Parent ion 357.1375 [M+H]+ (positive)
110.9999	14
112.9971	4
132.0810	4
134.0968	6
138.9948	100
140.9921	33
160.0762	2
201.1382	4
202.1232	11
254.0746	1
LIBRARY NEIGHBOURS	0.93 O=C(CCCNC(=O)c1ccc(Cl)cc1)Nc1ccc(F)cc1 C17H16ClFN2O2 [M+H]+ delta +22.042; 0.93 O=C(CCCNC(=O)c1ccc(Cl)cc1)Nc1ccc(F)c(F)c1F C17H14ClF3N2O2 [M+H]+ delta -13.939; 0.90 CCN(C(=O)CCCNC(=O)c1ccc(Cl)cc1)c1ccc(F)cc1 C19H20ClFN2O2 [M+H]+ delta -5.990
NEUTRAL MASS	356.1292
FORMULA	C20H21ClN2O2
FRAGMENTS	202.1232 C13H16NO+; 138.9948 C7H4ClO+; 134.0968 C9H12N+; 132.0810 C9H10N+; 110.9999 C6H4Cl+
SMILES	O=C(CCCNC(=O)c1ccc(Cl)cc1)Nc1ccc2c(c1)CCC2
INSTRUMENT	Bruker timsTOF Pro 2
COLLISION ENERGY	40 eV
CCS	196.4
